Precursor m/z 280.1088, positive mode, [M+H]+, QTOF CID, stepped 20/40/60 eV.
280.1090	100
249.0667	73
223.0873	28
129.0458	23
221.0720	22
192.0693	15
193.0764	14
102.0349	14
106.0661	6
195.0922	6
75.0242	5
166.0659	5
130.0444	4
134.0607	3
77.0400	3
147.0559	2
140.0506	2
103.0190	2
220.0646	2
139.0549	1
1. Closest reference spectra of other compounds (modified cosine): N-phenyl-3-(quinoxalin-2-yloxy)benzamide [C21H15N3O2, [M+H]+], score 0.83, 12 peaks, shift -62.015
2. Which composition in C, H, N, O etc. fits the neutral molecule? C16H13N3O2
3. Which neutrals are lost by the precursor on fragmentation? CH5N (methylamine) to 249.0667
4. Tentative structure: CNC(=O)c1cccc(Oc2cnc3ccccc3n2)c1
